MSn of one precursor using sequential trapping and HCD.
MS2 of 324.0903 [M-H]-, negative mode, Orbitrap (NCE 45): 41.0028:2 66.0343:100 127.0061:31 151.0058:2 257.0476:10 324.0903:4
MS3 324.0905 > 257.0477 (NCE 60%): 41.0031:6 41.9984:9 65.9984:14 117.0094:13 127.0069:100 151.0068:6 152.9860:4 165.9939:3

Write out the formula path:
C18H15ClN3O- -(C4H5N)-> C14H10ClN2O-
MolecularFormula:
C18H16ClN3O
Can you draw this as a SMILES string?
c1cccc(C(CC(=O)Nc2ccc(Cl)nc2)n2cccc2)c1
Identify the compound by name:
EiM08-39230
